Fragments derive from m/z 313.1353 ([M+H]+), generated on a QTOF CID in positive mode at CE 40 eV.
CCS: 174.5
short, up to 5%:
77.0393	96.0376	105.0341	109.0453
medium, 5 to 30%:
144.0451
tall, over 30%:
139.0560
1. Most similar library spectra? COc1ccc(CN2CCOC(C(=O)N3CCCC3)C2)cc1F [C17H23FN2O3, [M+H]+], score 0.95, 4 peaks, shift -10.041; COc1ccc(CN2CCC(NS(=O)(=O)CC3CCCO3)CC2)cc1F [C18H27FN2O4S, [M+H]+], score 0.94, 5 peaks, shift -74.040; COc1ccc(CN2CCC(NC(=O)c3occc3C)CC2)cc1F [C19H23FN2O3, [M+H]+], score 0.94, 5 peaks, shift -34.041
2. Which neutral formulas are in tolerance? C9H20N4O8 (-0.3 ppm), C19H21O2P (+0.3 ppm), C18H17FN2O2 (+2.0 ppm); 39 CHNOPSFCl formulas within 10 ppm
3. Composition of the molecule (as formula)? C18H17FN2O2
4. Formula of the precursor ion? C18H18FN2O2+
5. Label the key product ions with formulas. 139.0560 C8H8FO+
6. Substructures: amide; methoxy; benzene ring; indole; aryl fluoride
7. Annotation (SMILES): COc1ccc(CN(C)C(=O)c2c[nH]c3ccccc23)cc1F
8. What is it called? N-[(3-fluoro-4-methoxyphenyl)methyl]-N-methyl-1H-indole-3-carboxamide
